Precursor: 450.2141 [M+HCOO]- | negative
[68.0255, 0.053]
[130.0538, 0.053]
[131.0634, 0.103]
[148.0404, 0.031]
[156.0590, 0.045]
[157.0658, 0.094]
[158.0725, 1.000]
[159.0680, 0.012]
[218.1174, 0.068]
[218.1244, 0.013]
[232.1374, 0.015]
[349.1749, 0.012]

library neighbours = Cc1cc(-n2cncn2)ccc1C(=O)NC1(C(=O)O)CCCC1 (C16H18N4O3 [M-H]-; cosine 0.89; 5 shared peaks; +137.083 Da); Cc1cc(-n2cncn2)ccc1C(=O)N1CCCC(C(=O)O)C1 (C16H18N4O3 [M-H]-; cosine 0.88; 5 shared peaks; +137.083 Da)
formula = C23H27N5O2
rdbe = 13
smiles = Cc1cc(CNc2ccc(C(=O)N3CC(C)OC(C)C3)cc2)ccc1-n1cncn1
name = 4-(2,6-dimethylmorpholine-4-carbonyl)-N-{[3-methyl-4-(1H-1,2,4-triazol-1-yl)phenyl]methyl}aniline
instrument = Bruker timsTOF Pro 2
collision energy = 60 eV
ccs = 223.3
